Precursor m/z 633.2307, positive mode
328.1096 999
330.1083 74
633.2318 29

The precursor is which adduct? [2M+Na]+
State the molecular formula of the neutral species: C15H19N3O2S
MS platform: Bruker timsTOF Pro 2
Collision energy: 20 eV
Collision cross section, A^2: 242.2
